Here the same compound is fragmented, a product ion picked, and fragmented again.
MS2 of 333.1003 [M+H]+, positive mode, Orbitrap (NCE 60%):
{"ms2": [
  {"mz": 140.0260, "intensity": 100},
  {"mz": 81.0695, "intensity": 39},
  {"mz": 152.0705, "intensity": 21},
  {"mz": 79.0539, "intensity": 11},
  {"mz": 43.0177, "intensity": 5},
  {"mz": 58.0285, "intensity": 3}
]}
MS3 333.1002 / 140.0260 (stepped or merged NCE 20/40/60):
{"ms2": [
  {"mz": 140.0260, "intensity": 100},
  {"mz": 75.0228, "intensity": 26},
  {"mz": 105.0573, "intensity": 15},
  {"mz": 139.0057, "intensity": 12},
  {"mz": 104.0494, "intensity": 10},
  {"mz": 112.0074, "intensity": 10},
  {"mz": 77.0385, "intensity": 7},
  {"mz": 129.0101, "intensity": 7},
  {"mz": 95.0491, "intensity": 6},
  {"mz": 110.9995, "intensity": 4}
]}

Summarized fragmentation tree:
C17H18ClN2O3+, minus C10H11NO3 gives C7H7ClN+
{"formula": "C17H17ClN2O3", "smiles": "c1(Cl)cccc(N(CN2C(=O)C3CC=CCC3C2=O)C(C)=O)c1"}
